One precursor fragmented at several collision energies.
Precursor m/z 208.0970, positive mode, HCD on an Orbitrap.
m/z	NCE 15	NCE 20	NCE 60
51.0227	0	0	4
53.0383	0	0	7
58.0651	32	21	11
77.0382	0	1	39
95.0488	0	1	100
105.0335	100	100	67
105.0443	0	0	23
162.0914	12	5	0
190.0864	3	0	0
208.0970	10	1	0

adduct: [M+H]+
formula: C11H13NO3
smiles: CC(C)(NC(=O)c1ccccc1)C(=O)O
name: N-benzoyl-2-methylalanine
